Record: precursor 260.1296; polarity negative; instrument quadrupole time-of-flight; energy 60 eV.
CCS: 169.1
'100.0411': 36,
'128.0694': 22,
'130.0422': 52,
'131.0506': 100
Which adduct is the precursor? [M-H]-
Which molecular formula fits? C15H19NO3
Peak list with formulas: 131.0506 C9H7O-; 130.0422 C9H6O-; 100.0411 C4H6NO2-
Tentative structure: C(=O)(Cc1ccc(C)cc1)N(CC(=O)O)C1CCC1
